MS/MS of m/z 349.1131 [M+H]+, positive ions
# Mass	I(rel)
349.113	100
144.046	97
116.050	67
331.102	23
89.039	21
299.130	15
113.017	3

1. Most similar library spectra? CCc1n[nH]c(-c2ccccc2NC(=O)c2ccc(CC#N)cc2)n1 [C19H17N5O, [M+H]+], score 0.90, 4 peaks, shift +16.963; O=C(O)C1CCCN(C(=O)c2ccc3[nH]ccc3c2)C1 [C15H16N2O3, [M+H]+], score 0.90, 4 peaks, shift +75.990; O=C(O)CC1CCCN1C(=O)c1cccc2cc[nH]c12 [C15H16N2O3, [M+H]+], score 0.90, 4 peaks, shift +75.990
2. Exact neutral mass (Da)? 348.1045
3. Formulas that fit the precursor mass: C15H19ClF2N2O3 (+1.7 ppm), C19H16N4OS (+3.9 ppm), C14H22FN2O3PS (-4.2 ppm), C9H20ClF2N6O2P (+4.7 ppm); 100 CHNOPSFCl formulas within 10 ppm
4. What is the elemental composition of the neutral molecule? C19H16N4OS
5. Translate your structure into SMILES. Cn1ccnc1Sc1ccccc1NC(=O)c1cccc(CC#N)c1
6. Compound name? 3-(cyanomethyl)-N-{2-[(1-methyl-1H-imidazol-2-yl)sulfanyl]phenyl}benzamide
7. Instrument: Bruker timsTOF Pro 2
8. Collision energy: stepped 20/40/60 eV
